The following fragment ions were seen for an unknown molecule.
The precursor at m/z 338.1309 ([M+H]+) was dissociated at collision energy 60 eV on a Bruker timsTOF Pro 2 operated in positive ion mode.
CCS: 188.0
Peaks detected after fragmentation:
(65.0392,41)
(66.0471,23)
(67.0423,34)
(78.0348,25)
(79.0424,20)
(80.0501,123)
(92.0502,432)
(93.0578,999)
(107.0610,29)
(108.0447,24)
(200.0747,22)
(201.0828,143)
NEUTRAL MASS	337.1227
FORMULA	C19H16FN3O2
GROUPS	amide, benzene ring, pyridine, aryl fluoride
SMILES	n1cccc(CN(C(=O)c2cc(C3CC3)no2)c2ccc(F)cc2)c1
NAME	3-cyclopropyl-N-(4-fluorophenyl)-N-[(pyridin-3-yl)methyl]-1,2-oxazole-5-carboxamide
